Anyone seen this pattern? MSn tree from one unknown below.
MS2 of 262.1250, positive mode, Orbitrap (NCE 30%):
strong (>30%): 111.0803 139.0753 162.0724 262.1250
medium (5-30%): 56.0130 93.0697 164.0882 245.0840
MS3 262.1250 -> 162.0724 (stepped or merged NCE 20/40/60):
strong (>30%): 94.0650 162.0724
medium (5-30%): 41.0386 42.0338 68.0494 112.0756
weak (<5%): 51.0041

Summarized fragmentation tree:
C12H18F2NO3+ -(C5H8O2)-> C7H10F2NO+
Q: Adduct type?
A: [M+H]+
Q: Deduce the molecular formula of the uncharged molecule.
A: C12H17F2NO3
Q: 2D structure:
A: C1OC(C)(C)C2(C(=O)N3CC(OC(F)F)C3)CC12
